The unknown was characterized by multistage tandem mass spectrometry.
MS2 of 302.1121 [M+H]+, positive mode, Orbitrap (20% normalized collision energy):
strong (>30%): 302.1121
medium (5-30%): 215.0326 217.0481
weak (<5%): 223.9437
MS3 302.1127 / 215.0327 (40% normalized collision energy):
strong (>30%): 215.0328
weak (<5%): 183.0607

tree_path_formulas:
C16H17FN3S+, minus C3H9N3 gives C13H8FS+
Q: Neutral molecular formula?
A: C16H16FN3S
Q: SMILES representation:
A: Fc1ccc(Sc2ccccc2CNC2=NCCN2)cc1
